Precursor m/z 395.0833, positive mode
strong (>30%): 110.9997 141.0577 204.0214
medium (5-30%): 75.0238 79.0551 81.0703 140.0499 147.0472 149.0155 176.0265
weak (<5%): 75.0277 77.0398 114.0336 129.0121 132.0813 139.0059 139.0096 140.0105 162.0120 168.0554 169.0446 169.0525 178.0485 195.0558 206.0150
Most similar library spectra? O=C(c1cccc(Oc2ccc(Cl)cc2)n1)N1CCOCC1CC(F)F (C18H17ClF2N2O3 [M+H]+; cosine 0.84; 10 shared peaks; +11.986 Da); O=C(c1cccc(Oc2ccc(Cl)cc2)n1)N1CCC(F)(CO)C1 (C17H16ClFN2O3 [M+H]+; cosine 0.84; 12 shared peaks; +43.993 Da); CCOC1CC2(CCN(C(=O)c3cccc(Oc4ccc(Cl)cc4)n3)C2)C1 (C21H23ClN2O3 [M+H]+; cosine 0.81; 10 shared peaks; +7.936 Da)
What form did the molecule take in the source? [M+H]+
Neutral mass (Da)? 394.0754
Top-ranked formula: C18H19ClN2O4S
Functional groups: amide; sulfone; benzene ring; pyridine; aryl chloride
Proposed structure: O=C(NCC1CCS(=O)(=O)CC1)c1cccc(Oc2ccc(Cl)cc2)n1
Title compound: 6-(4-chlorophenoxy)-N-[(1,1-dioxo-1lambda6-thian-4-yl)methyl]pyridine-2-carboxamide
Which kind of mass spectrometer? Bruker timsTOF Pro 2
Energy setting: 60 eV
CCS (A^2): 196.6
